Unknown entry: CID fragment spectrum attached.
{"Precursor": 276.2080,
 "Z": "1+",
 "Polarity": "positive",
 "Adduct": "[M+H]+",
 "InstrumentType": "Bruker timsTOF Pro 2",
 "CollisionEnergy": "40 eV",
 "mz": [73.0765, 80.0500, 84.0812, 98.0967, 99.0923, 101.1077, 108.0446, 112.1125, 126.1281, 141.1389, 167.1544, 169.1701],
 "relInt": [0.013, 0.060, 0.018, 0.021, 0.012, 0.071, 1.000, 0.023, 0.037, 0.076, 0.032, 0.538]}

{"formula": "C16H25N3O", "smiles": "C1CCN(C(=O)c2c[nH]cc2C)CCN1CC1CCC1"}
